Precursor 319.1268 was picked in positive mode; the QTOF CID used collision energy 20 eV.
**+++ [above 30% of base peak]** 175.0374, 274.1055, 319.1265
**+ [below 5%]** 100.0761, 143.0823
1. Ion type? [M+H]+
2. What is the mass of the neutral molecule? 318.1191
3. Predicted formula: C14H17F3N2O3
4. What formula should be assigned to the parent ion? C14H18F3N2O3+
5. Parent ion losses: CH3NO (formamide (or NH3 + CO)) to 274.1055
6. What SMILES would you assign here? CC1OCCN(Cc2ccc(OC(F)(F)F)cc2)C1C(N)=O
7. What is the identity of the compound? (2R,3S)-2-methyl-4-{[4-(trifluoromethoxy)phenyl]methyl}morpholine-3-carboxamide
